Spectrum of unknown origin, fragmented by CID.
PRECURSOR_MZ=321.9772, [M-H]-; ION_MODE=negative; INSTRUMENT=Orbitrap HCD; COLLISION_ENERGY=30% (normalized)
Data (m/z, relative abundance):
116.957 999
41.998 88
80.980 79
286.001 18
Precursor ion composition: C14H9ClNO2S2-. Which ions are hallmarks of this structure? 41.998 = cyanate. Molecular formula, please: C14H10ClNO2S2. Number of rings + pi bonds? 10. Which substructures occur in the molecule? amide, furan, thiophene, aryl chloride. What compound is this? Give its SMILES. O=C(NCc1ccc(-c2ccsc2)o1)c1ccc(Cl)s1.
